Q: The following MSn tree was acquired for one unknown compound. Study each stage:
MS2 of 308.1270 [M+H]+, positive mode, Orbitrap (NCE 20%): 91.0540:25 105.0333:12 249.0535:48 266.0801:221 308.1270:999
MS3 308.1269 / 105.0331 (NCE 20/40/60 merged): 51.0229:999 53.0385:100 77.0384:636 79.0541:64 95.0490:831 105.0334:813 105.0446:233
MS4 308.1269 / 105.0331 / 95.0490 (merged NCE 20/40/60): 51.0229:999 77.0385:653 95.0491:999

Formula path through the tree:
C14H18F4NO2+, minus C7H13F4NO gives C7H5O+
FORMULA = C14H17F4NO2
SMILES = CC(C)NC(=O)c1ccc(COCC(F)(F)C(F)F)cc1
